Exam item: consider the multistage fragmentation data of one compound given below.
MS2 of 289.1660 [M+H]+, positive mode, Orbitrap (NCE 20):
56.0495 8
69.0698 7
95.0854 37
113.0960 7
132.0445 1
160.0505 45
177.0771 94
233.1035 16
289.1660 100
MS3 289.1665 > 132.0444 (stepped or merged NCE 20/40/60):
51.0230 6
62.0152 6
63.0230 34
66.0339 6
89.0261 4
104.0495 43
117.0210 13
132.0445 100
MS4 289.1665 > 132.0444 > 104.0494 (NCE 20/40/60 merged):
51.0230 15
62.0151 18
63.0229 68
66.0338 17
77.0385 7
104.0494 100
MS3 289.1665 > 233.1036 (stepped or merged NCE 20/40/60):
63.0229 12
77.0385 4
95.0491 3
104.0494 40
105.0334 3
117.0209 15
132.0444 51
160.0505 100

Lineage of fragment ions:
C15H21N4O2+ -(C4H8)-> C11H13N4O2+
Q: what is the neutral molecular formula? C15H20N4O2. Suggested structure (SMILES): O1CCC(NC(=O)c2ccc3c(c2)nnn3C)CC1(C)C.
